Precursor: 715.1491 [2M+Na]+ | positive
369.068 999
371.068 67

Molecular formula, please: C17H15FN2O3S
What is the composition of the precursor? C34H30F2N4NaO6S2+
Assigned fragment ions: 369.068 C17H15FN2NaO3S+
Note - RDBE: 11
Which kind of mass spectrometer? Bruker timsTOF Pro 2
Collision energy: stepped 20/40/60 eV
Collision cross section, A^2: 257.8
